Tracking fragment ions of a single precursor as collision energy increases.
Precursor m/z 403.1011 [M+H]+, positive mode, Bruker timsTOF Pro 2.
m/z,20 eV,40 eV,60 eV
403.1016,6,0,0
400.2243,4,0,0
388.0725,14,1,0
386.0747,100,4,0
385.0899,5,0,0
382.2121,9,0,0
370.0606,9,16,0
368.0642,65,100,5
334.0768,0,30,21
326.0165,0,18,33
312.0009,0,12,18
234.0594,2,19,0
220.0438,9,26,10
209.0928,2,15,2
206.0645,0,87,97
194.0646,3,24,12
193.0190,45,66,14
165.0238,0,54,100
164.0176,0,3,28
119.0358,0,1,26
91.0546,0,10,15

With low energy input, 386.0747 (C17H16N5O2S2+) is the prominent product ion; with high energy input, 165.0238 (C6H5N4S+) is.
What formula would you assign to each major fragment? 386.0747 C17H16N5O2S2+; 368.0642 C17H14N5OS2+; 326.0165 C14H8N5OS2+; 312.0009 C13H6N5OS2+; 234.0594 C12H12NO2S+; 220.0438 C11H10NO2S+; 206.0645 C11H12NOS+; 194.0646 C10H12NOS+
Which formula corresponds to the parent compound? C17H18N6O2S2
Structural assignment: CC1CCc2c(sc(NC(=O)CSc3ncnc4[nH]cnc34)c2C(N)=O)C1
Can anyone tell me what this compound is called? 6-methyl-2-[2-(9H-purin-6-ylsulfanyl)acetamido]-4,5,6,7-tetrahydro-1-benzothiophene-3-carboxamide
